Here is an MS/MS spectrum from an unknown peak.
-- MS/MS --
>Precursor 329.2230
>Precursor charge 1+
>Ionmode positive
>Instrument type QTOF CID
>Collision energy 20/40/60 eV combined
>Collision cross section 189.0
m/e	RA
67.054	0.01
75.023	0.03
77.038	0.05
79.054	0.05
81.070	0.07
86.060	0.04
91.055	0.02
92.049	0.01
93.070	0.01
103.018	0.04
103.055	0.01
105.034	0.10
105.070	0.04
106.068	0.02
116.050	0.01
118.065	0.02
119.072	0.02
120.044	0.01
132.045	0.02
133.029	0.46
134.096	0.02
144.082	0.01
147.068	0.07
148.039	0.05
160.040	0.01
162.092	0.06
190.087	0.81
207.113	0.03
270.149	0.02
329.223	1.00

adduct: [M+H]+
formula: C20H28N2O2
smiles: CCN(C)C(=O)c1cccc(C(=O)N2CCCC2C2CCCC2)c1
